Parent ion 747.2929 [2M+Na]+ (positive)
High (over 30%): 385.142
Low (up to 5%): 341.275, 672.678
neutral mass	362.1510
formula	C18H23ClN4O2
instrument	Bruker timsTOF Pro 2
collision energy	40 eV
ccs	284.0
